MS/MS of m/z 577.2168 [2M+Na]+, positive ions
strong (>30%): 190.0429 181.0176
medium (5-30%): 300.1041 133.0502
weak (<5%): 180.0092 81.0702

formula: C15H19NO2S
fragments: 190.0429 C9H11NaOS+, 181.0176 C6H8NNaO2S+
rdbe: 7
smiles: S(=O)(Cc1nc(C)c(C)o1)Cc1cc(C)ccc1C
instrument: Bruker timsTOF Pro 2
collision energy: 60 eV
ccs: 237.7
